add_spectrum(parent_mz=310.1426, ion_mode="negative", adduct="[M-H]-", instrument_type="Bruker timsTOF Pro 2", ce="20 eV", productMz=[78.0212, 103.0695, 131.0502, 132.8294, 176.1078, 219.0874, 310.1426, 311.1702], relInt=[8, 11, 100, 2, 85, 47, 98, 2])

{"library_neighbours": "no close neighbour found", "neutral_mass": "311.1495", "candidate_formulas": "C12H26FN3OS2 (-0.8 ppm), C15H17N7O (+1.3 ppm), C9H22ClN7O3 (+8.4 ppm); 29 CHNOPSFCl formulas within 10 ppm", "formula": "C15H17N7O", "fragments": "219.0874 C8H9N7O-; 176.1078 C11H14NO-; 131.0502 C9H7O-", "smiles": "CN(C)C(=O)C(Cc1ccccc1)Nc1ccc2nnnn2n1"}
